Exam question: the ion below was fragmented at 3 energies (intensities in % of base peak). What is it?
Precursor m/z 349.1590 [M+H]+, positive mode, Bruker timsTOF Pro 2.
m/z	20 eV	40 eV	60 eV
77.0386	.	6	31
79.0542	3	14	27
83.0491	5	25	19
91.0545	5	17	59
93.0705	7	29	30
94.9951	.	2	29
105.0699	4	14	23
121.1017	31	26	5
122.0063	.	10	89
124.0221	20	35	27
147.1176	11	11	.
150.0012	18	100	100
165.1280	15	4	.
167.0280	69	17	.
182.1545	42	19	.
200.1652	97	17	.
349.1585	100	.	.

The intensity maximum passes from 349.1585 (C18H25N2O3S+) at low energy to 150.0012 (C7H4NOS+) at high energy.
{"fragments": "200.1652 C11H22NO2+, 182.1545 C11H20NO+, 167.0280 C7H7N2OS+, 165.1280 C11H17O+, 150.0012 C7H4NOS+, 147.1176 C11H15+, 124.0221 C6H6NS+, 122.0063 C6H4NS+", "formula": "C18H24N2O3S", "smiles": "O=C(NC(C1CCOCC1)C1(CO)CCC1)c1cc2sccc2[nH]1"}
